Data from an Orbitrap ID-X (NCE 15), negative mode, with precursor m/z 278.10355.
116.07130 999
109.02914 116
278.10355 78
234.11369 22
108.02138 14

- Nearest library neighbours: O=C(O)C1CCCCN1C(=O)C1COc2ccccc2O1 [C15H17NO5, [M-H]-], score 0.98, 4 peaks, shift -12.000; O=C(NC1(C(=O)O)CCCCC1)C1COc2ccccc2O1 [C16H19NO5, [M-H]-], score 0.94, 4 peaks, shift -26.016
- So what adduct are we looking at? [M-H]-
- Formulas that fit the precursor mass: C14H17NO5 (+0.6 ppm), C15H21NS2 (-2.6 ppm), C11H18FNO6 (-3.5 ppm), C9H18ClN5O3 (+3.6 ppm), C15H13N5O (-4.2 ppm); 9 CHNOPSFCl formulas within 5 ppm
- Best-fit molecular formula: C14H17NO5
- Equivalents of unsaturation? 7
- Proposed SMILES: CCCN(CC(=O)O)C(=O)C1COc2ccccc2O1
